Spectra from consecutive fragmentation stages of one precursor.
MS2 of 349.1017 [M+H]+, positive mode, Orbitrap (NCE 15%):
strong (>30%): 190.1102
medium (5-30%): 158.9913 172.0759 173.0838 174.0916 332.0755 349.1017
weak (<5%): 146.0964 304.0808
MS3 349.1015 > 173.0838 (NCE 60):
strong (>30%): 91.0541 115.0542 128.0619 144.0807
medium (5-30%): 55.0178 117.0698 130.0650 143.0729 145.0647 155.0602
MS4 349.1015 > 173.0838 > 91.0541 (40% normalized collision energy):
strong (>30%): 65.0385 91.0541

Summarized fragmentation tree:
C17H18FN2O3S+ -(C6H7FNO2S)-> C11H11NO+ -(C4H4NO)-> C7H7+
FORMULA	C17H17FN2O3S
SMILES	Fc1ccc(S(=O)(=O)NC2CCC(=O)NC2c2ccccc2)cc1
